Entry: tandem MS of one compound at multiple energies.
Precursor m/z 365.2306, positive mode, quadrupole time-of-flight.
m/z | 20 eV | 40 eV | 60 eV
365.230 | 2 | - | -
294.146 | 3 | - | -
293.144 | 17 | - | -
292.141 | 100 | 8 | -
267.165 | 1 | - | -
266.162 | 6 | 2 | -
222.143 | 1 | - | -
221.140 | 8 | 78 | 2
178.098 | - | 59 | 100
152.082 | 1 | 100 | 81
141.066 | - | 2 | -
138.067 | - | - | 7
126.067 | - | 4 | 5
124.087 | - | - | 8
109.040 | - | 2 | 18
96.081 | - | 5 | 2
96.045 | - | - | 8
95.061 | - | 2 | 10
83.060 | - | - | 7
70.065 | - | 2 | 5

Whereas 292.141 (C13H18N5O3+) is the most intense fragment under gentle conditions, 178.098 (C9H12N3O+) prevails under harsh ones.
1. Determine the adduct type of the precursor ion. [M+H]+
2. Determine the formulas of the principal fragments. 292.141 C13H18N5O3+, 221.140 C11H17N4O+, 178.098 C9H12N3O+, 152.082 C7H10N3O+, 109.040 C5H5N2O+, 95.061 C5H7N2+
3. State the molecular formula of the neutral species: C17H28N6O3
4. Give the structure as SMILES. COc1ccnc(N2CCN(C(C)C(=O)NC(=O)NC(C)(C)C)CC2)n1
5. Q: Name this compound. 3-tert-butyl-1-{2-[4-(4-methoxypyrimidin-2-yl)piperazin-1-yl]propanoyl}urea
